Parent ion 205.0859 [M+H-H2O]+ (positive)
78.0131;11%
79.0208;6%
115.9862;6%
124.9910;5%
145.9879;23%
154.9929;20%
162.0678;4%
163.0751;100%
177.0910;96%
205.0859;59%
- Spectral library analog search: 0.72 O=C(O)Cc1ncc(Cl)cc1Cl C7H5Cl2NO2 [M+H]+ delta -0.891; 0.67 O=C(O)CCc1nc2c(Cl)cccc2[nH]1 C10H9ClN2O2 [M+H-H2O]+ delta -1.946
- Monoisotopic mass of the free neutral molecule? 222.0892
- Which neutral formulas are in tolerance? C12H14O4 (-0.1 ppm), C7H15ClN4O2 (+3.8 ppm), C6H15N4O3P (+4.6 ppm); 4 CHNOPSFCl formulas within 5 ppm
- What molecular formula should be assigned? C12H14O4
- Write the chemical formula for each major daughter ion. 177.0910 C11H13O2+; 163.0751 C10H11O2+; 162.0678 C10H10O2+
- Annotated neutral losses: CO (carbon monoxide) to 177.0910
- Superclass/class: Organoheterocyclic compounds / Azaphilones
- What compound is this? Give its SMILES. CC1=CC2=C(C)C(=O)C(C)(O)C(O)C2=CO1
- Instrument: Orbitrap ID-X
- CE: NCE 20
